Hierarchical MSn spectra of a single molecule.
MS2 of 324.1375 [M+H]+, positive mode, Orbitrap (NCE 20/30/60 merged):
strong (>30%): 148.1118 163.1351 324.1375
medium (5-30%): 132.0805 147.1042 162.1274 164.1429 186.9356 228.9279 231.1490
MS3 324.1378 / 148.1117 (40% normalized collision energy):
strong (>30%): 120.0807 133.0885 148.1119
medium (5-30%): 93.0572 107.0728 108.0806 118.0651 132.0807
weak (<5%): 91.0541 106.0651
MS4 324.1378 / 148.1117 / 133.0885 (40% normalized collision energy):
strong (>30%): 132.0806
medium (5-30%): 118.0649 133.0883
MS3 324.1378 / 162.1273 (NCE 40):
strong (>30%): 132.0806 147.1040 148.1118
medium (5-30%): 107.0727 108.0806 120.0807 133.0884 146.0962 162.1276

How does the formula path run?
C15H22N3O3S+, minus C5H8N2O3S gives C10H14N+, minus CH3 gives C9H11N+
C15H22N3O3S+, minus C4H6N2O3S gives C11H16N+
Molecular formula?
C15H21N3O3S
Proposed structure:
Cc1onc(N)c1S(=O)(=O)N(C)c1ccc(C(C)(C)C)cc1
